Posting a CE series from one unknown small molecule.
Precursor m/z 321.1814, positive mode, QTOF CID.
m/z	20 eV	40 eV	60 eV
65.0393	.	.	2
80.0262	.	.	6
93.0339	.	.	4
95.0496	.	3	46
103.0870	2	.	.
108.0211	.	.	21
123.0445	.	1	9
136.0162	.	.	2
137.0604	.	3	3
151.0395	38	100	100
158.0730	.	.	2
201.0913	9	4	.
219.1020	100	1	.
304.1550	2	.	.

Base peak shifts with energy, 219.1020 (C13H15O3+) first, then 151.0395 (C8H7O3+) at the top of the ramp.
{"adduct": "[M+H]+", "fragments": "219.1020 C13H15O3+, 151.0395 C8H7O3+, 95.0496 C6H7O+", "formula": "C17H24N2O4", "smiles": "COc1ccc(C(=O)N(C)CCC(N)=O)c(OC2CCCC2)c1"}
